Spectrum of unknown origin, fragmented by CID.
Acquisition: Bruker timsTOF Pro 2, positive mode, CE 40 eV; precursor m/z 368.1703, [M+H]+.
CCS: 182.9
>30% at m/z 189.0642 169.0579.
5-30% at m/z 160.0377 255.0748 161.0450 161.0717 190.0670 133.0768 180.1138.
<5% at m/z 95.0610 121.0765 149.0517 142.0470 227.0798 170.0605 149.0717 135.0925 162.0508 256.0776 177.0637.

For [M+H]+ the neutral molecule weighs 368.1703 - 1.0073 = 367.1630.
Mass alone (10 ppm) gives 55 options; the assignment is C17H20F3N5O, error +2.8 ppm, RDBE 9.
Peak-by-peak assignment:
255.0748 C12H10F3N2O+, loss of C5H11N3
189.0642 C8H8F3N2+, loss of C9H13N3O
180.1138 C9H14N3O+, loss of C8H7F3N2
161.0717 C9H9N2O+, loss of C8H12F3N3
160.0377 C7H5F3N+, loss of C10H16N4O
121.0765 C7H9N2+, loss of C10H12F3N3O
Fragmentation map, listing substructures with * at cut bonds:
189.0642 *CNCc1ncccc1C(F)(F)F
180.1138 *C1CC(=O)N(C)C1c1cnn(C)c1
160.0377 *Cc1ncccc1C(F)(F)F
121.0765 *CNCc1ncccc1*
Structure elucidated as CN1C(=O)CC(CNCc2ncccc2C(F)(F)F)C1c1cnn(C)c1; its formula is C17H20F3N5O.
